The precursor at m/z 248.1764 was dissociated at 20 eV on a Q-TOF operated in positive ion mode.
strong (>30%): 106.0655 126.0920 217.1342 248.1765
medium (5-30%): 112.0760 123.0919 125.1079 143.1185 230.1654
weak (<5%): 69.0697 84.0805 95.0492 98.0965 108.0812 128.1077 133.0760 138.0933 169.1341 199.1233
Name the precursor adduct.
[M+H]+
Which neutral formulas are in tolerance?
C11H22FN3O2 (-1.9 ppm), C14H21N3O (+2.7 ppm), C7H18FN9 (+8.9 ppm); 5 CHNOPSFCl formulas within 10 ppm
Elemental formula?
C14H21N3O
Any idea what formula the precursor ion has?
C14H22N3O+
Which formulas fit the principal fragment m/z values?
230.1654 C14H20N3+; 217.1342 C13H17N2O+; 126.0920 C7H12NO+; 123.0919 C7H11N2+; 106.0655 C7H8N+
Identify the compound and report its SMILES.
N(C)C(=O)C1CCCC1NC(C)c1ccccn1
